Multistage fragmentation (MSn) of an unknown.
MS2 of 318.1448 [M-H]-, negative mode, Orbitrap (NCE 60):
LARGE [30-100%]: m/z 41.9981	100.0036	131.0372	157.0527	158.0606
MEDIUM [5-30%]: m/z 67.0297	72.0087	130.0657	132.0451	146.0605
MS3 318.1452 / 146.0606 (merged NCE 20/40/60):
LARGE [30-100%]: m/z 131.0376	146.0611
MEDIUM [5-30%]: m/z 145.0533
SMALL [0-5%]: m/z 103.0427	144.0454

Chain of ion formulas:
C16H20N3O4-, minus C7H12N2O3 gives C9H8NO-
Formula: C16H21N3O4
Smiles: C(=O)(NC(Cc1c[nH]c2ccc(O)cc12)C(=O)O)N(C)C(C)C
